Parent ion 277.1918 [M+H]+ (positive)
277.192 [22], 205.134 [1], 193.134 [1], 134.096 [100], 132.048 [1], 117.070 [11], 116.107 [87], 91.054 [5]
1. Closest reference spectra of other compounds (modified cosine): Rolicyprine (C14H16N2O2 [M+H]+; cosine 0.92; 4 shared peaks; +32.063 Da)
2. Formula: C16H24N2O2
3. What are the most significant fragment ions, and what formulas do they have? 134.096 C9H12N+; 117.070 C9H9+; 116.107 C6H14NO+; 91.054 C7H7+
4. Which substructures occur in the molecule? amide; primary amine; benzene ring
5. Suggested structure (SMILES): C1CC(N(C)C(=O)C(N)CCc2ccccc2)CCO1
6. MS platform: Orbitrap ID-X
7. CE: 20% (normalized)
